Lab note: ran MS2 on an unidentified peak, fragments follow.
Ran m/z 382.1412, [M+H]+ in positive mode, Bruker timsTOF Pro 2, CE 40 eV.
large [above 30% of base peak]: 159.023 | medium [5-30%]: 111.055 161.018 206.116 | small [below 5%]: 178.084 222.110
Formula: C15H22F3N3O3S
Name: 2-[(1,3-dimethyl-1H-pyrazol-4-yl)sulfonyl]-5-(trifluoromethyl)-9-oxa-2-azaspiro[5.5]undecane
Smiles: Cc1nn(C)cc1S(=O)(=O)N1CCC(C(F)(F)F)C2(CCOCC2)C1
